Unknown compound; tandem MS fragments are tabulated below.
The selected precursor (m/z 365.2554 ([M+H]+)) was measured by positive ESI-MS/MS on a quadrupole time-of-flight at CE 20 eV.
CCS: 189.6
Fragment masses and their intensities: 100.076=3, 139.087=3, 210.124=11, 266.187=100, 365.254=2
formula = C19H32N4O3
smiles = CC(C)(C)N1C(=O)CC(CNC2CCOC2)C1c1cnn(CCOC)c1
